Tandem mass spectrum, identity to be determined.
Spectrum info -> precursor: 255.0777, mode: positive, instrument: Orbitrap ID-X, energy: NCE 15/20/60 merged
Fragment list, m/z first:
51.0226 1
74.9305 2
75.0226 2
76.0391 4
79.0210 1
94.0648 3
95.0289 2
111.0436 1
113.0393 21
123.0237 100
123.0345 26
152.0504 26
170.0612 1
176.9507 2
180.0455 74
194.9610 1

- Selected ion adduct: [M+H]+
- Chemical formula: C11H11FN2O4
- Structure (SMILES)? O=C(O)CNC(=O)CNC(=O)c1ccc(F)cc1
